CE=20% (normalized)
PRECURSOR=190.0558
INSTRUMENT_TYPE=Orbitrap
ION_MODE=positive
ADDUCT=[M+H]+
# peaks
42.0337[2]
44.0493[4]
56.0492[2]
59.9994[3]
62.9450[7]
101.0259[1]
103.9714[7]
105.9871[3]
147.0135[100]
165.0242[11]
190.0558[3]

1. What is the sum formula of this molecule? C6H12N3PS
2. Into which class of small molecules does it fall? Organic thiophosphoric acids and derivatives
3. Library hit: thiotepa
4. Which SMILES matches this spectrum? S=P(N1CC1)(N1CC1)N1CC1
